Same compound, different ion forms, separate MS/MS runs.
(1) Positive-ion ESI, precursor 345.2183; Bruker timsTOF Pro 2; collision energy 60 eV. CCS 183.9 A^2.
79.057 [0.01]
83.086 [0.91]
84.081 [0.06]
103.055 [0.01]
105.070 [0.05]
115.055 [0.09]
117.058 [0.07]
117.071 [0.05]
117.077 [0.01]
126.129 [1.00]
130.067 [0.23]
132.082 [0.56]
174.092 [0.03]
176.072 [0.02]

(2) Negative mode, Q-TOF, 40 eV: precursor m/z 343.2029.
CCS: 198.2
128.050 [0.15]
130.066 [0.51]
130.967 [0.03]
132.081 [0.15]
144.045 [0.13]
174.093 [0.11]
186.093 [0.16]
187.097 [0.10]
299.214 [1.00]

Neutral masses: 344.2110 from 345.2183 as [M+H]+, 344.2102 from 343.2029 as [M-H]-.
formula: C20H28N2O3
fragments: from the [M+H]+ precursor, 132.082 C9H10N+; 130.067 C9H8N+; 126.129 C8H16N+; 115.055 C9H7+; 83.086 C6H11+
smiles: CN(CCC(=O)N1Cc2ccccc2C(C(=O)O)C1)C1CCCCC1
